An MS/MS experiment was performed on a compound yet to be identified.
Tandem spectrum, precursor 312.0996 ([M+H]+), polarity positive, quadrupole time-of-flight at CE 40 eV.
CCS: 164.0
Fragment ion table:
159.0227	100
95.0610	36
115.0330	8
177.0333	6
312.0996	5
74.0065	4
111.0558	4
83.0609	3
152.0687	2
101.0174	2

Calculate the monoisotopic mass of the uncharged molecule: 311.0915
Which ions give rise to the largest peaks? 159.0227 C5H7N2O2S+; 115.0330 C4H7N2S+
What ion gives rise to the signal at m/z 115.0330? C4H7N2S+
Elemental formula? C11H16F3N3O2S
Give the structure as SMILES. Cc1nc(S(=O)(=O)N2CC(C)(CC(F)(F)F)C2)cn1C
Compound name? 1,2-dimethyl-4-{[3-methyl-3-(2,2,2-trifluoroethyl)azetidin-1-yl]sulfonyl}-1H-imidazole
